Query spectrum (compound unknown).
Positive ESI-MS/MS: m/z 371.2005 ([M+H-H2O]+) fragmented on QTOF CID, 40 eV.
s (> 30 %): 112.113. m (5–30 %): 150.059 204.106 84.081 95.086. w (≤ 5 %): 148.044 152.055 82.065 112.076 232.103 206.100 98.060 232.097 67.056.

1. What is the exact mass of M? 388.2032
2. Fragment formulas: 204.106 C9H18NO2S+; 150.059 C5H12NO2S+; 112.113 C7H14N+
3. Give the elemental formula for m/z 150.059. C5H12NO2S+
4. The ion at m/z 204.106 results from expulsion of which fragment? C9H13NO2
5. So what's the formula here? C18H32N2O5S
6. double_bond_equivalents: 4
7. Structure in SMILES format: C(CC)CS(=O)(=O)N1CCC(C(=O)NC2(C(=O)O)CCC(C)CC2)CC1
